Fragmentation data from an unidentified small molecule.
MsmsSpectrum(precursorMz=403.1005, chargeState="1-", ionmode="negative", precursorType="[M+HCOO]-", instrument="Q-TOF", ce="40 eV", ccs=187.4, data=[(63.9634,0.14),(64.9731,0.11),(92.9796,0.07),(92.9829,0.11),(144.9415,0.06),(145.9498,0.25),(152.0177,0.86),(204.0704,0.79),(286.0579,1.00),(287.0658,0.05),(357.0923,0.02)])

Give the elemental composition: C15H22N2O4S2
Candidate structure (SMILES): C1(CN(C2CC2)S(=O)(=O)c2ccc(CNC(C)=O)s2)CCOC1
Record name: N-[(5-{cyclopropyl[(oxolan-3-yl)methyl]sulfamoyl}thiophen-2-yl)methyl]acetamide
